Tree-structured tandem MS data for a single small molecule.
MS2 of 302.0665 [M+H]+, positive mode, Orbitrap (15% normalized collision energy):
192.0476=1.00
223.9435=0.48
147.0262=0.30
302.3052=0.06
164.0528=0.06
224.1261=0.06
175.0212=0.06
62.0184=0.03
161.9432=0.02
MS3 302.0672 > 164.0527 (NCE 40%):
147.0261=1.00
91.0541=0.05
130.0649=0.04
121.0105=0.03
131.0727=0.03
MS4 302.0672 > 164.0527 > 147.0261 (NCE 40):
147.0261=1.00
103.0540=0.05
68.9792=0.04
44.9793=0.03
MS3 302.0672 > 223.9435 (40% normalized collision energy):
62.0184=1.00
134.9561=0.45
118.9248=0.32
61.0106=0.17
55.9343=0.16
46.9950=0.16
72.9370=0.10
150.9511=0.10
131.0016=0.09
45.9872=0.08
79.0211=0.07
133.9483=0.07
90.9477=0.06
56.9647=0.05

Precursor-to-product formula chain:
C16H16NOS2+ -(C7H6OS)-> C9H10NS+ -(H3N)-> C9H7S+
1. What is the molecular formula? C16H15NOS2
2. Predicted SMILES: O=C1NCCC1(Sc1ccccc1)Sc1ccccc1
